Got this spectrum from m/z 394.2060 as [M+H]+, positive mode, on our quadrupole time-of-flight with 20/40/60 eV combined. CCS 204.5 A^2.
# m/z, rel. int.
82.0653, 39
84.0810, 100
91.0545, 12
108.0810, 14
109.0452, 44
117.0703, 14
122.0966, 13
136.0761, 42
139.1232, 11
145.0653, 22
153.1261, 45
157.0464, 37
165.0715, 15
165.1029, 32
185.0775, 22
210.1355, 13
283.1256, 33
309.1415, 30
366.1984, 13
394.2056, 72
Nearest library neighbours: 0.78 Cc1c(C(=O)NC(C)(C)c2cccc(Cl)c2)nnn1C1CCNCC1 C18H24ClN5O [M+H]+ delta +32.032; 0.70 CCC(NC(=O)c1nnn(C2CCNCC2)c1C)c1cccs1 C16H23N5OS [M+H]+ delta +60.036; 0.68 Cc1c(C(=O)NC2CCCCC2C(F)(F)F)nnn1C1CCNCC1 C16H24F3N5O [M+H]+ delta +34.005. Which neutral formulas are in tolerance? C19H25F2N5O2 (+2.8 ppm), C15H30F3NO7 (+3.3 ppm), C18H27N5O5 (-6.3 ppm), C17H24F5N5 (+9.0 ppm); 64 CHNOPSFCl formulas within 10 ppm. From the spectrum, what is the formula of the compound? C19H25F2N5O2. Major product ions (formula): 185.0775 C10H11F2O+; 165.0715 C10H10FO+; 157.0464 C8H7F2O+; 145.0653 C10H9O+; 117.0703 C9H9+; 109.0452 C7H6F+; 84.0810 C5H10N+; 82.0653 C5H8N+. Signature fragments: 91.0545 = benzyl/tropylium, 84.0810 = tetrahydropyridinium (piperidine type). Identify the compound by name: N-{1-[2-(difluoromethoxy)phenyl]propyl}-5-methyl-1-(piperidin-4-yl)-1H-1,2,3-triazole-4-carboxamide. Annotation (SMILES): Cc1c(C(=O)NC(CC)c2ccccc2OC(F)F)nnn1C1CCNCC1.
